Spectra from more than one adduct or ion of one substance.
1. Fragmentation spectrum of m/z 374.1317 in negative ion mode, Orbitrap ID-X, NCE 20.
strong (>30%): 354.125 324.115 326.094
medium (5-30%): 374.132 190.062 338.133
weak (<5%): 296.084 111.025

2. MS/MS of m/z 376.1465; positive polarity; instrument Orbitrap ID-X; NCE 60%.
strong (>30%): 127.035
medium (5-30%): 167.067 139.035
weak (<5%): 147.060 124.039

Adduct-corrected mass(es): 375.1390 from 374.1317 as [M-H]-; 375.1392 from 376.1465 as [M+H]+.
Q: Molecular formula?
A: C19H19F2N3O3
Q: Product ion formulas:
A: from the [M+H]+ precursor, 167.067 C10H9F2+; 147.060 C10H8F+; 139.035 C8H5F2+; 127.035 C7H5F2+
Q: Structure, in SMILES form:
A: O=C(NCc1nc2c(c(=O)[nH]1)COCC2)C1(c2c(F)cccc2F)CCC1
